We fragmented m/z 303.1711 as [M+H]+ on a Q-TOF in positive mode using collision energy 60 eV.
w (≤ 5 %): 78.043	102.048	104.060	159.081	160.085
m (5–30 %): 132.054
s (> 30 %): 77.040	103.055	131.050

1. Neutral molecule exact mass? 302.1630
2. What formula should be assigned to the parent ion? C17H23N2O3+
3. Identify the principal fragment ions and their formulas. 131.050 C9H7O+; 103.055 C8H7+; 77.040 C6H5+
4. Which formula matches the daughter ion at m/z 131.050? C9H7O+
5. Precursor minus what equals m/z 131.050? C8H16N2O2
6. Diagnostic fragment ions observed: 77.040 = phenyl
7. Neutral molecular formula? C17H22N2O3
8. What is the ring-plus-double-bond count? 8
9. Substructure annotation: amide; benzene ring; morpholine
10. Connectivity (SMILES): CNC(=O)C1CN(C(=O)c2ccc(C3CCC3)cc2)CCO1
11. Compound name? 4-(4-cyclobutylbenzoyl)-N-methylmorpholine-2-carboxamide
